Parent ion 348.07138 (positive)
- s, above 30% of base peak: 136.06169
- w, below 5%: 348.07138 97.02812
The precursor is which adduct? [M+H]+
State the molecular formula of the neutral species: C10H14N5O7P
Top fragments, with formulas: 136.06169 C5H6N5+
Degree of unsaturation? 7
Compound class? Nucleosides, nucleotides, and analogues > Purine nucleotides > Purine ribonucleotides
From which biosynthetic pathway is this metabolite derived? Carbohydrates; Nucleosides
Compound: 5'-adenylic acid
What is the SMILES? n1cn(C2OC(COP(=O)(O)O)C(O)C2O)c2ncnc(N)c12
Which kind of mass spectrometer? Orbitrap ID-X
Collision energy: NCE 20
